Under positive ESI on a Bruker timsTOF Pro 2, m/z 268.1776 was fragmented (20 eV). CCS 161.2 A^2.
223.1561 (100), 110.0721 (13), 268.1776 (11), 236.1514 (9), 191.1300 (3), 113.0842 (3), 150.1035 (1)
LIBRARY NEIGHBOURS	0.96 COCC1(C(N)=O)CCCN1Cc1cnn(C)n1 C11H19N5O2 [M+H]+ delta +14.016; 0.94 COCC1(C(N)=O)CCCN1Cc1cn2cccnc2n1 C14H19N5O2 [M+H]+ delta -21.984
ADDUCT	[M+H]+
FORMULA	C12H21N5O2
FRAGMENTS	236.1514 C11H18N5O+; 223.1561 C11H19N4O+; 110.0721 C5H8N3+
GROUPS	amide, methoxy, tertiary amine, pyrrolidine
SMILES	CCn1ncc(CN2CCCC2(COC)C(N)=O)n1
